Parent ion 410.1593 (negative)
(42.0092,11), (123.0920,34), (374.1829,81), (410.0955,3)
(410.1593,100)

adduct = [M+Cl]-
formula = C18H25N5O4
fragments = 374.1829 C18H24N5O4-
neutral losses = ClH (hydrogen chloride) to 374.1829
groups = amide; methoxy; benzene ring
smiles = COc1cc(C(=O)NCc2nnnn2C2CCCCC2)cc(OC)c1OC
instrument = Orbitrap ID-X
collision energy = merged NCE 15/20/60
